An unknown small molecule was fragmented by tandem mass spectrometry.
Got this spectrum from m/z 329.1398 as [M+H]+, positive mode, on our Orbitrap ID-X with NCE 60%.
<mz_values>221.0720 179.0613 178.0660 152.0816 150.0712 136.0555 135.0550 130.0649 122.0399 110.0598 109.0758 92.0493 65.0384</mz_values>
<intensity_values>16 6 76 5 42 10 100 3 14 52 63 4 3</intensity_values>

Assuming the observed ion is [M+H]+, M is 329.1398 - 1.0073 = 328.1325 Da.
5 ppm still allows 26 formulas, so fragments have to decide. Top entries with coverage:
C12H18ClFN8 -0.5 ppm, 87%
C10H14F2N10O +1.6 ppm, 96%
C12H20N6O3S +2.3 ppm, 100%
C17H17FN4O2 -3.1 ppm, 100%
The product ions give C17H17FN4O2 and C12H20N6O3S the same support; formula: C17H17FN4O2 (-3.1 ppm, RDBE 11).
Diagnostic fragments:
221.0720 C11H10FN2O2+, loss of C6H8N2
179.0613 C9H8FN2O+, loss of C8H10N2O
178.0660 C10H9FNO+, loss of C7H9N3O
152.0816 C7H10N3O+, loss of C10H8FNO
150.0712 C9H9FN+, loss of C8H9N3O2
136.0555 C8H7FN+, loss of C9H11N3O2
135.0550 C7H7N2O+, loss of C10H11FN2O
122.0399 C7H5FN+, loss of C10H13N3O2
109.0758 C6H9N2+, loss of C11H9FN2O2
Correct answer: O=C(Nc1ncccc1C)NC1CC(=O)N(c2cccc(F)c2)C1 with formula C17H17FN4O2
